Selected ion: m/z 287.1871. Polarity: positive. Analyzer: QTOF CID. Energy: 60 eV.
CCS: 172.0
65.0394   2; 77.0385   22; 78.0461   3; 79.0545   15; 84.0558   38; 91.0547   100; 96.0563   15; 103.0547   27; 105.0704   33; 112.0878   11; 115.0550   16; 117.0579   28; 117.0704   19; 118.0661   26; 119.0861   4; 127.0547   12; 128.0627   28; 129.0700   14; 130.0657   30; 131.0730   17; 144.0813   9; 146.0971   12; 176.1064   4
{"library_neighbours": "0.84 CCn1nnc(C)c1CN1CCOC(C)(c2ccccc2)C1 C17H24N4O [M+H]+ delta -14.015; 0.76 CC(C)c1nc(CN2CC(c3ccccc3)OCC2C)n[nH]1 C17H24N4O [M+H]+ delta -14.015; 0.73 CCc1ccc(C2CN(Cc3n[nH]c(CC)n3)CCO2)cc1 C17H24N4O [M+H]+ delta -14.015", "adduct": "[M+H]+", "candidate_formulas": "C16H22N4O (+1.6 ppm), C16H30S2 (+3.3 ppm), C14H27N2O2P (-4.2 ppm), C15H26O5 (+6.3 ppm); 10 CHNOPSFCl formulas within 10 ppm", "formula": "C16H22N4O", "fragments": "130.0657 C9H8N+; 128.0627 C10H8+; 118.0661 C8H8N+; 117.0579 C8H7N+; 105.0704 C8H9+; 103.0547 C8H7+; 91.0547 C7H7+; 84.0558 C3H6N3+", "diagnostic_ions": "91.0547 = benzyl/tropylium, 77.0385 = phenyl", "smiles": "CCn1nnc(C)c1CN1CCOC(c2ccccc2)C1"}
